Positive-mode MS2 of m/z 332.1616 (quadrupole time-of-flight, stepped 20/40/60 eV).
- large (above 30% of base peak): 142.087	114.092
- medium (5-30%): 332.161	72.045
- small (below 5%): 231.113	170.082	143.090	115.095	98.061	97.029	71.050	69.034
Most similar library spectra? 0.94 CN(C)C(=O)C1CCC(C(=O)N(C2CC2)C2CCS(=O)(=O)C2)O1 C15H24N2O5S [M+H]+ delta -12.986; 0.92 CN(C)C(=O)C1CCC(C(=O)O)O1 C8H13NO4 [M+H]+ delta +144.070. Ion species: [M+H]+. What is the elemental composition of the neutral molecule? C17H21N3O4. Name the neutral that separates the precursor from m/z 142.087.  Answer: C10H10N2O2. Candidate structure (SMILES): COc1cc(C)cc(-c2noc(C3CCC(C(=O)N(C)C)O3)n2)c1.
